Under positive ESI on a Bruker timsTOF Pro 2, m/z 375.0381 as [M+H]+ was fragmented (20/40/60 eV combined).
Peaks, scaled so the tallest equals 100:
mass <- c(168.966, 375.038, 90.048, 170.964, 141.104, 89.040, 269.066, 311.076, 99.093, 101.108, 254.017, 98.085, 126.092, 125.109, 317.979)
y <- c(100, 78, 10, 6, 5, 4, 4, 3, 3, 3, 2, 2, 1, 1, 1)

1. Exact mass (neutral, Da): 374.0300
2. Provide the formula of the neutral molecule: C14H19BrN2O3S
3. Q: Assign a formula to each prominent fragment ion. 168.966 C7H6Br+; 141.104 C7H13N2O+; 99.093 C5H11N2+; 90.048 C7H6+; 89.040 C7H5+
4. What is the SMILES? N1CCN(C(=O)CS(=O)(=O)Cc2cccc(Br)c2)CC1C
